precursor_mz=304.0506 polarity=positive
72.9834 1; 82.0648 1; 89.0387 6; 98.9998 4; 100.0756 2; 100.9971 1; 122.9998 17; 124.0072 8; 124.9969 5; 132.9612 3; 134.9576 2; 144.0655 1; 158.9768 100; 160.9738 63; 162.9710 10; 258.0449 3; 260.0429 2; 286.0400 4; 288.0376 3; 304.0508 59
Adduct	[M+H]+
Neutral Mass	303.0429
Candidate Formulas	C8H12ClF2N3O5 (-0.1 ppm), C13H15Cl2NO3 (+1.4 ppm), C11H17Cl2F2NS (+2.1 ppm), C10H11F2N5S2 (+3.1 ppm), C19H10ClNO (-5.8 ppm); 58 CHNOPSFCl formulas within 10 ppm
Formula	C13H15Cl2NO3
Precursor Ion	C13H16Cl2NO3+
Smiles	C1(O)(C(=O)O)CCCN(Cc2cc(Cl)ccc2Cl)C1
Instrument	Bruker timsTOF Pro 2
Collision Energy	20/40/60 eV combined
Ccs	163.4
